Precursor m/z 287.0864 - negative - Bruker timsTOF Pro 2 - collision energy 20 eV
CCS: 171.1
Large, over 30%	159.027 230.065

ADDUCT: [M-H]-
NEUTRAL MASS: 288.0932
CANDIDATE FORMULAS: C9H15F3N2O5 (+1.3 ppm), C15H16N2O2S (+1.5 ppm), C12H14F6O (-4.2 ppm), C14H21ClO2S (-4.9 ppm); 45 CHNOPSFCl formulas within 10 ppm
FORMULA: C15H16N2O2S
FRAGMENTS: 230.065 C13H12NOS-; 159.027 C10H7S-
SMILES: CNC(=O)NC(=O)C(C)Sc1ccc2ccccc2c1
